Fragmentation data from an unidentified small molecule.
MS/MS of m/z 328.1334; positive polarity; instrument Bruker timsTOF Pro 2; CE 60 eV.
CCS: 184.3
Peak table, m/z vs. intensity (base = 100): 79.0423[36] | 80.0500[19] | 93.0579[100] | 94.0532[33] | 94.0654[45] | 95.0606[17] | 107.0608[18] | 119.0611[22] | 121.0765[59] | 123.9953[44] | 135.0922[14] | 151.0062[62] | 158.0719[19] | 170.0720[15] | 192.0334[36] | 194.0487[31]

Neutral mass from [M+H]+: 328.1334 - 1.0073 = 327.1261 Da.
Exam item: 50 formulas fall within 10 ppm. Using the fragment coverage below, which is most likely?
C13H19FN5O2P +0.3 ppm, 100%
C14H19ClFN5O -0.3 ppm, 97%
C17H18ClN5 +3.2 ppm, 100%
C14H22ClN5S -7.1 ppm, 97%
Candidate C17H18ClN5 preferred (+3.2 ppm, RDBE 11); candidates such as C13H19FN5O2P achieve the same coverage only with more heteroatom kinds.
Explaining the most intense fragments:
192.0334 C9H7ClN3+, loss of C8H12N2
151.0062 C7H4ClN2+, loss of C10H15N3
123.9953 C6H3ClN+, loss of C11H16N4
121.0765 C7H9N2+, loss of C10H10ClN3
79.0423 C5H5N+, loss of C12H14ClN4
It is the C17H18ClN5 compound drawn as Cc1nc(N2CCN(c3ccncc3)C(C)C2)c(Cl)cc1C#N.
